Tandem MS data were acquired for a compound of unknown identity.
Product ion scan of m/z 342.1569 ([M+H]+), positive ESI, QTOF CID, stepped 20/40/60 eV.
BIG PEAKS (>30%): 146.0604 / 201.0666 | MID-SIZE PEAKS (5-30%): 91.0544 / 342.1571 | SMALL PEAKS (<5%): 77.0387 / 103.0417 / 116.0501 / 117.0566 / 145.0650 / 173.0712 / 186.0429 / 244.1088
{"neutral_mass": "341.1488", "formula": "C17H19N5O3", "rdbe": "11", "groups": "amide; methoxy; benzene ring; pyrazole", "smiles": "CCc1noc(CN(C)C(=O)c2cc(-c3ccc(OC)cc3)n[nH]2)n1"}
